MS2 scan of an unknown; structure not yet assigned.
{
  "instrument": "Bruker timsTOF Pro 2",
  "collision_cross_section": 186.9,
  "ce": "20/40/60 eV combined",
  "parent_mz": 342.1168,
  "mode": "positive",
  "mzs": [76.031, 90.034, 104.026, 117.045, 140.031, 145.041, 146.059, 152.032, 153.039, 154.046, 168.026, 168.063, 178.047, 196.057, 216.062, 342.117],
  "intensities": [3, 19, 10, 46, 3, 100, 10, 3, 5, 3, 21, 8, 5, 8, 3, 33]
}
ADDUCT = [M+H]+
FORMULA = C17H13F2N5O
SMILES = O=C(c1ccc(-n2cnnn2)cc1)N1CCCc2cc(F)c(F)cc21
NAME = 6,7-difluoro-1-[4-(1H-1,2,3,4-tetrazol-1-yl)benzoyl]-1,2,3,4-tetrahydroquinoline
